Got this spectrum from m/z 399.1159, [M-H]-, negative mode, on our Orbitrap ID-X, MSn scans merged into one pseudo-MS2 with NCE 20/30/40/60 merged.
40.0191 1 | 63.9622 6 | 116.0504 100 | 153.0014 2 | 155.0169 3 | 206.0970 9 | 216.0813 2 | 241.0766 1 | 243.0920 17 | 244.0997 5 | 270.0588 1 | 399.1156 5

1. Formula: C24H20N2O2S
2. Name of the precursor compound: IBR2
3. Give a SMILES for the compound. O=S(=O)(Cc1ccccc1)N1C=Cc2ccccc2C1c1c[nH]c2ccccc12
